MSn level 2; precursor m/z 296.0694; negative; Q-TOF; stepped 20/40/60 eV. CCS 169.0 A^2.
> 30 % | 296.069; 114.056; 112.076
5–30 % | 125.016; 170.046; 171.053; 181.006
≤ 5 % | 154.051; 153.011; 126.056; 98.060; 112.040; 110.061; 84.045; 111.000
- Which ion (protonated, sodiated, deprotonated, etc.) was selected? [M-H]-
- Formula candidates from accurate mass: C14H16ClNO4 (-0.4 ppm), C18H10F3N (+0.5 ppm), C15H11N3O4 (+5.8 ppm), C9H12N7O3P (+9.3 ppm); 41 CHNOPSFCl formulas within 10 ppm
- Molecular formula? C14H16ClNO4
- Assign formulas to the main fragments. 171.053 C7H9NO4-; 170.046 C7H8NO4-; 125.016 C7H6Cl-; 114.056 C5H8NO2-; 112.076 C6H10NO-
- Structure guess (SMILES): O(CC(=O)N1CCCC1C(=O)O)Cc1ccccc1Cl
